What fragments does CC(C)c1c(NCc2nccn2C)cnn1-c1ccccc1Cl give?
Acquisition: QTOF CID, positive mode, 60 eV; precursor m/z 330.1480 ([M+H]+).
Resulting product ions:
83.061  6
95.061  100
138.012  2
171.092  5
183.080  2
